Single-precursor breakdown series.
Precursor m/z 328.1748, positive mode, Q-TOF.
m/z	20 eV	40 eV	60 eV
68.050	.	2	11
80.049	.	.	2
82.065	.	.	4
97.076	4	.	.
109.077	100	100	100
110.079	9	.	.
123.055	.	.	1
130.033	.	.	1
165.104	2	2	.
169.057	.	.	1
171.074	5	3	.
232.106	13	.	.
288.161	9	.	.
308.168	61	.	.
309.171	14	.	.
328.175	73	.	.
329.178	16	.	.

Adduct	[M+H]+
Fragments	308.168 C15H20F2N5+; 232.106 C10H13F3N3+; 109.077 C6H9N2+; 68.050 C4H6N+
Formula	C15H20F3N5
Smiles	Cc1nn(C)cc1CNCC1CCc2nc(C(F)(F)F)cn2C1
